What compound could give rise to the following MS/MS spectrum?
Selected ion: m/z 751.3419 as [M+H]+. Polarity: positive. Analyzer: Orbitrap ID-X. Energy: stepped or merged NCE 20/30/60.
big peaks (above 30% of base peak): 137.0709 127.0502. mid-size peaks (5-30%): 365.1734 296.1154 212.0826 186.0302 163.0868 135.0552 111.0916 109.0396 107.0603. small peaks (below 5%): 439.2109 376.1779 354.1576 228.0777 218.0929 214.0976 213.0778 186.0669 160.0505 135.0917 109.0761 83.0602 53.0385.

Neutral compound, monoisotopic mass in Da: 750.3350
Assign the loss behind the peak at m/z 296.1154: C22H29N7O4
Proposed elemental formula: C37H42N12O6
What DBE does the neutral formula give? 23
What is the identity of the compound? STING agonist-3
Compound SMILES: CCn1nc(C)cc1C(=O)Nc1nc2cc(C(N)=O)ccc2n1CC=CCn1c(NC(=O)c2cc(C)nn2CC)nc2cc(C(N)=O)cc(OCCCO)c21
